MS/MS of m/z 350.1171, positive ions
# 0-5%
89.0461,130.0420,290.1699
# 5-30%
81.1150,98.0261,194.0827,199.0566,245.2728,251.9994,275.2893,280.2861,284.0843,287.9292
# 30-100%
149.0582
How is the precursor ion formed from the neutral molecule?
[M+H]+
Exact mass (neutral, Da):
349.1096
Formulas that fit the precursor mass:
C16H19N3O4S (+0.6 ppm), C16H16F5NO2 (-0.8 ppm), C24H15NO2 (-1.3 ppm), C9H13F6N7O (+3.6 ppm), C8H18ClF2N7O4 (+6.1 ppm); 83 CHNOPSFCl formulas within 10 ppm
Elemental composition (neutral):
C16H19N3O4S
Formula, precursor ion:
C16H20N3O4S+
Predicted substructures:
amide, sulfonamide, benzene ring, pyridine
Propose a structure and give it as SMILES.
CCOc1ccc(C(=O)NCCS(=O)(=O)Nc2ccccn2)cc1
MS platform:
Bruker timsTOF Pro 2
CE:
stepped 20/40/60 eV
Collision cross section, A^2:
260.4
